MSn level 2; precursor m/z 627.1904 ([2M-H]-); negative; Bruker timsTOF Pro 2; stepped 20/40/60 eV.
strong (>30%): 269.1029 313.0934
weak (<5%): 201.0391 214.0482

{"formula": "C13H13F3N4O2", "groups": "carboxylic acid, piperidine, pyrazole, trifluoromethyl", "smiles": "O=C(O)C1CCCN(c2nccn3nc(C(F)(F)F)cc23)C1"}
